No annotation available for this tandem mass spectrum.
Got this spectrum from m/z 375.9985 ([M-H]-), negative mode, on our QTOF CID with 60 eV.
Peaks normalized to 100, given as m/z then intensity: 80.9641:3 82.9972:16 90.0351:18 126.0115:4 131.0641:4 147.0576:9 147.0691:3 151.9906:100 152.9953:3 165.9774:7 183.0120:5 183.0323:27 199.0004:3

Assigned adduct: [M-H]-. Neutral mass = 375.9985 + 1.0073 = 377.0058 Da.
166 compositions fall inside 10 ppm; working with C16H12ClN3O2S2 (-0.5 ppm; RDBE 12).
Going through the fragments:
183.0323 C8H8ClN2O-, loss of C8H3NOS2
165.9774 C7H4NS2-, loss of C9H7ClN2O2
151.9906 C7H3ClNO-, loss of C9H8N2OS2
147.0576 C8H7N2O-, loss of C8H4ClNOS2
126.0115 C6H5ClN-, loss of C10H6N2O2S2
90.0351 C6H4N-, loss of C10H7ClN2O2S2
82.9972 C4H3S-, loss of C12H8ClN3O2S
Hence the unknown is CNC(=O)c1ccc(Cl)c(NC(=O)c2csc(-c3cccs3)n2)c1, corresponding to C16H12ClN3O2S2.
